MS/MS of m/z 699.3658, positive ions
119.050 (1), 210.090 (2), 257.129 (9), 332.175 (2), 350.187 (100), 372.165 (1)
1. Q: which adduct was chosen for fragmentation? [2M+H]+
2. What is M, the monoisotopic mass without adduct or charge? 349.1790
3. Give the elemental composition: C21H23N3O2
4. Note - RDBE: 12
5. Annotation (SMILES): O=C(Nc1ccccc1)c1cccc(CN2CCC3C(=O)NCC3C2)c1
6. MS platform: Bruker timsTOF Pro 2
7. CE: 40 eV
8. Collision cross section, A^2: 258.3
